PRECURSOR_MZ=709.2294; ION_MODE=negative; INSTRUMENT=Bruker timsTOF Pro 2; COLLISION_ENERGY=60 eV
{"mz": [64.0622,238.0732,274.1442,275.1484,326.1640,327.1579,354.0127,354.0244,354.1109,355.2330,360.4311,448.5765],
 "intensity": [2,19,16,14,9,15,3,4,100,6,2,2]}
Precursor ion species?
[2M-H]-
Molecular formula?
C17H22ClNO5
Give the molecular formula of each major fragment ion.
354.1109 C17H21ClNO5-, 274.1442 C16H20NO3-
Any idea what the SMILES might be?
O=C(O)CC1(NCc2cc(Cl)c3c(c2)OCCCO3)CCOCC1
Name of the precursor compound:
2-(4-{[(9-chloro-3,4-dihydro-2H-1,5-benzodioxepin-7-yl)methyl]amino}oxan-4-yl)acetic acid
